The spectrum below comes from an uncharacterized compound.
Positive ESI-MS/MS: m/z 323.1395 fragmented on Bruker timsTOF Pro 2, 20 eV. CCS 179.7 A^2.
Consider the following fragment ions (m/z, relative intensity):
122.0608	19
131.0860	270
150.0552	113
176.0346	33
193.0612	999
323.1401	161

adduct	[M+H]+
formula	C19H18N2O3
smiles	c1cc2c(cc1C(=O)NC1(C)Cc3ccccc3C1)NC(=O)CO2
